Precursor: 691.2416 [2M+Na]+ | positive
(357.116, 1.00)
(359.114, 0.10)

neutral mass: 334.1264
formula: C16H19FN4OS
instrument: Bruker timsTOF Pro 2
collision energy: 60 eV
ccs: 248.2
